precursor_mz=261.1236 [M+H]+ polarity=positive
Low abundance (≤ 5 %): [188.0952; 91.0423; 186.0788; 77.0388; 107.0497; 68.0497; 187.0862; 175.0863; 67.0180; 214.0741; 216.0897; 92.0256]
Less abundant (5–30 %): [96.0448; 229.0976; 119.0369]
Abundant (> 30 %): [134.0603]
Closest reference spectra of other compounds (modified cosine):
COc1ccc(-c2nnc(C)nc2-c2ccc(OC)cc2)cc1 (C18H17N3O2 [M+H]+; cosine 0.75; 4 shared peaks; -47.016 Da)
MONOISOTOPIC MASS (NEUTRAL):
260.1161
Which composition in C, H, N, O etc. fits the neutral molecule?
C14H16N2O3
Neutral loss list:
CH4O (methanol) to 229.0976
Propose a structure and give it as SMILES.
COCCc1cc(=O)[nH]c(-c2cccc(OC)c2)n1
Which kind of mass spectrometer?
Bruker timsTOF Pro 2
Collision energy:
40 eV
CCS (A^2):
157.5
